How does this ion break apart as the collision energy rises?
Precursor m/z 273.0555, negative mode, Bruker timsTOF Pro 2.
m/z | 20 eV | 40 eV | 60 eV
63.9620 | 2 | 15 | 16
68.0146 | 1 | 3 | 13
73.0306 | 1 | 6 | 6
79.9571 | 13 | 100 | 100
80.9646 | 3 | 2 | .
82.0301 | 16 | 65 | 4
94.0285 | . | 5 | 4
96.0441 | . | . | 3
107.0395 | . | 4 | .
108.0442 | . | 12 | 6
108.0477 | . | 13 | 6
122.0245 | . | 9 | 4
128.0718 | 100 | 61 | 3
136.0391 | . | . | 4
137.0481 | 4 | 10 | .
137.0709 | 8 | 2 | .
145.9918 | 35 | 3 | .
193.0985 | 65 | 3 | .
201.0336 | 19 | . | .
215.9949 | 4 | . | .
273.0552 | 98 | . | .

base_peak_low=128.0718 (C6H10NO2-); base_peak_high=79.9571 (O3S-)
ADDUCT: [M-H]-
FRAGMENTS: 201.0336 C7H9N2O3S-, 145.9918 C4H4NO3S-, 128.0718 C6H10NO2-, 108.0477 C3H10NOS-, 108.0442 C6H6NO-, 82.0301 C4H4NO-, 79.9571 O3S-, 68.0146 C3H2NO-
FORMULA: C10H14N2O5S
SMILES: OC(=O)C(C)N(C1CC1)S(=O)(=O)Cc1ccon1
